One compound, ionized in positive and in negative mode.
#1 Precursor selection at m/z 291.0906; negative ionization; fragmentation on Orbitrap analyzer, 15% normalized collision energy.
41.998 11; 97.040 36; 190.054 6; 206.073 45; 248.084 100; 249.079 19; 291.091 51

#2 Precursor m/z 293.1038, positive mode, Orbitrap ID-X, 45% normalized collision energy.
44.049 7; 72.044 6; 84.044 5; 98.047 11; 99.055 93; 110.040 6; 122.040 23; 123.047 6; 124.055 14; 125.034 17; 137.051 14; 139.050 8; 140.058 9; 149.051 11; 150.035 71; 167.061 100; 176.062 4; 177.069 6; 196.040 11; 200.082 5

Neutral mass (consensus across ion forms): 292.0979 from 291.0906 as [M-H]-; 292.0965 from 293.1038 as [M+H]+
What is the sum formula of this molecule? C13H13FN4O3. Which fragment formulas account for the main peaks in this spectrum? from the [M+H]+ precursor, 167.061 C8H8FN2O+, 150.035 C8H5FNO+, 125.034 C5H5N2O2+, 122.040 C7H5FN+, 99.055 C4H7N2O+. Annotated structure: Cc1cc(NC(=O)CNc2ccc(F)c(C(N)=O)c2)no1. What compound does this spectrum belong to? 2-fluoro-5-({[(5-methyl-1,2-oxazol-3-yl)carbamoyl]methyl}amino)benzamide.
